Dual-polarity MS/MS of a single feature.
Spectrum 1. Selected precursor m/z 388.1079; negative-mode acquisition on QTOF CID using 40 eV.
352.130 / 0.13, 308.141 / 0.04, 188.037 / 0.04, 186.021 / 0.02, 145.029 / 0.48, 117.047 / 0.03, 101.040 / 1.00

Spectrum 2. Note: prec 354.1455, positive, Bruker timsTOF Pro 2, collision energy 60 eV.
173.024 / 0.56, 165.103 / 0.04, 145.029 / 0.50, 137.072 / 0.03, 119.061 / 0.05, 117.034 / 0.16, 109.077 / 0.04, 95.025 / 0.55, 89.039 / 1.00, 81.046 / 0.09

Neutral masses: 353.1385 from 388.1079 as [M+Cl]-; 353.1382 from 354.1455 as [M+H]+.
{"formula": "C19H19N3O4", "fragments": "from the [M+H]+ precursor, 173.024 C10H5O3+, 145.029 C9H5O2+, 117.034 C8H5O+, 95.025 C4H3N2O+, 81.046 C4H5N2+", "smiles": "CCn1nccc1C1OCCC1NC(=O)c1coc(=O)c2ccccc12"}
